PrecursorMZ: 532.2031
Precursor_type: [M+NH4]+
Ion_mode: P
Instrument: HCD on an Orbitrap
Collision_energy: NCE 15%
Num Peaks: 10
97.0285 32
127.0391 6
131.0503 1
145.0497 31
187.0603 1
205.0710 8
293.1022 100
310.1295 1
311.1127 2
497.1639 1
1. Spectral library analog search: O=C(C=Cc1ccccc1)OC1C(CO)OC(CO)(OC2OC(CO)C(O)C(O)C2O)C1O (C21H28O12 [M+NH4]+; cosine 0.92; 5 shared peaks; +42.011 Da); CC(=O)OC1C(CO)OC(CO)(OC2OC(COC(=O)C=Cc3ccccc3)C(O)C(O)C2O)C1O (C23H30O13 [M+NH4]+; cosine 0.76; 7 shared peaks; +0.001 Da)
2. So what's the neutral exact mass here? 514.1686
3. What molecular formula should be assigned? C23H30O13
4. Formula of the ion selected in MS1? C23H34NO13+
5. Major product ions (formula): 293.1022 C15H17O6+; 145.0497 C6H9O4+; 97.0285 C5H5O2+
6. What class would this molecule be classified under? Cinnamic acids and derivatives / Cinnamic acid esters
7. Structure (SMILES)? CC(=O)OCC1OC(OC2(CO)OC(CO)C(OC(=O)C=Cc3ccccc3)C2O)C(O)C(O)C1O
